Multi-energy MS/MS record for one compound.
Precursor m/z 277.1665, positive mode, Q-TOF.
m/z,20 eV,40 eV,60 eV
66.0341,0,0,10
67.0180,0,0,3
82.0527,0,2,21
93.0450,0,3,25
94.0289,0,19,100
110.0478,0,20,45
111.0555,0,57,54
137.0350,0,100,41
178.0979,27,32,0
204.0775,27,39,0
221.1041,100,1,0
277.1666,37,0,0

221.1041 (C10H13N4O2+) is most intense at low collision energy but is overtaken by 94.0289 (C5H4NO+) at high collision energy.
Question: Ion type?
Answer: [M+H]+
Question: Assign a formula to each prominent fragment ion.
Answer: 221.1041 C10H13N4O2+, 204.0775 C10H10N3O2+, 178.0979 C9H12N3O+, 137.0350 C6H5N2O2+, 111.0555 C5H7N2O+, 110.0478 C5H6N2O+, 94.0289 C5H4NO+, 93.0450 C5H5N2+
Question: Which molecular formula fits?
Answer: C14H20N4O2
Question: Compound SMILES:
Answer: CC(C)(C)NC(=O)Nc1ncccc1OCCCC#N
